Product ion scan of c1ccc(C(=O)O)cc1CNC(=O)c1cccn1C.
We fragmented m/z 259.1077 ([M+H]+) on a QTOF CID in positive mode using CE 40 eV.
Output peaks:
135.044	100	C8H7O2+
117.034	3	C8H5O+
108.045	35	C6H6NO+
107.050	13	C7H7O+
91.055	5	C7H7+
89.039	7	C7H5+
82.066	18	C5H8N+
80.050	4	C5H6N+
79.055	7	C6H7+
77.040	13	C6H5+
